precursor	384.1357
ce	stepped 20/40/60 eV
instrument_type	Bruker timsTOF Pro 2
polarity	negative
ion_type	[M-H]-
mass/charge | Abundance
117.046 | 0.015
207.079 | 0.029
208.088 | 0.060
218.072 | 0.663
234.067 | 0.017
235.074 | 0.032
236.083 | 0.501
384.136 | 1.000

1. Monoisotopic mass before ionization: 385.1426
2. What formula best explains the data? C23H19N3O3
3. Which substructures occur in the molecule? amide, methoxy, benzene ring
4. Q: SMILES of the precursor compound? COC(C(=O)Nc1ccccc1-c1nc2ccccc2[nH]c1=O)c1ccccc1
